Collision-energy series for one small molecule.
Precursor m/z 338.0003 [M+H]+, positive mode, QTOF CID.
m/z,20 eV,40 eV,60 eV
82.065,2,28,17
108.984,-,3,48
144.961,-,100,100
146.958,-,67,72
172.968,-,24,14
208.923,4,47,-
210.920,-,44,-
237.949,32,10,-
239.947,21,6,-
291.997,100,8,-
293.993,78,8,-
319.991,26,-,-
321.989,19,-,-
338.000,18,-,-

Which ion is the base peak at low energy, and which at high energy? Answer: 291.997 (C11H12Cl2NO2S+) and 144.961 (C6H3Cl2+), respectively.
- Which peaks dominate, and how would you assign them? 319.991 C12H12Cl2NO3S+; 291.997 C11H12Cl2NO2S+; 237.949 C7H6Cl2NO2S+; 208.923 C6H3Cl2O2S+; 144.961 C6H3Cl2+; 108.984 C6H2Cl+; 82.065 C5H8N+
- Predicted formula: C12H13Cl2NO4S
- Can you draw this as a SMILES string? O=C(O)C1CCN(S(=O)(=O)c2cc(Cl)cc(Cl)c2)CC1
